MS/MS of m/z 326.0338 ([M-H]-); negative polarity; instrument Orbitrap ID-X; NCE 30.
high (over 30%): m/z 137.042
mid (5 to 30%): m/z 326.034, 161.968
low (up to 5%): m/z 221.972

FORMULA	C14H17NO2S3
FRAGMENTS	161.968 C4H4NO2S2-, 137.042 C8H9S-
SMILES	Cc1ccccc1CSCCNS(=O)(=O)c1cccs1
